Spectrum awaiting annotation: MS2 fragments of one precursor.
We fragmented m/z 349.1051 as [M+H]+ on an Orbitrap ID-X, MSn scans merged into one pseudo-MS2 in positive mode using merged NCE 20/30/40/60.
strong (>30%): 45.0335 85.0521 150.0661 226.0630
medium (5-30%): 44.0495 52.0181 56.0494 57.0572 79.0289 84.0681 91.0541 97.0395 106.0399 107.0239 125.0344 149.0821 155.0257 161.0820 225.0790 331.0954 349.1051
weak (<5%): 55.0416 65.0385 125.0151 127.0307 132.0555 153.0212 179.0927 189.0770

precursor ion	C16H18ClN4O3+
fragments	226.0630 C11H13ClNO2+; 150.0661 C7H8N3O+; 106.0399 C5H4N3+; 85.0521 C4H7NO+; 45.0335 C2H5O+
formula	C16H17ClN4O3
rdbe	10
smiles	Cc1cc(OCC(=O)NCCNC(=O)c2cnccn2)ccc1Cl
